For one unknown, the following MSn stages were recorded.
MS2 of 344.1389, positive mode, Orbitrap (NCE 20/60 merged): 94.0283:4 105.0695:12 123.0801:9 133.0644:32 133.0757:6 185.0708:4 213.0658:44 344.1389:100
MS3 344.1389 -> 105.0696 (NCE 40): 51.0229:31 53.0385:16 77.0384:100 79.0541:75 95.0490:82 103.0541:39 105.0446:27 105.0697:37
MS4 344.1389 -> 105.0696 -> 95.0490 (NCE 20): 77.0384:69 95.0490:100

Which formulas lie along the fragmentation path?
C21H18N3O2+ -(C13H9N3O2)-> C8H9+
Q: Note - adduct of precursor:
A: [M+H]+
Q: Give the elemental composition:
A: C21H17N3O2
Q: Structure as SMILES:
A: Cc1cc(C)cc(C(=O)Nc2ccc(-c3nc4ncccc4o3)cc2)c1
Q: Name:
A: 3,5-dimethyl-N-[4-([1,3]oxazolo[4,5-b]pyridin-2-yl)phenyl]benzamide
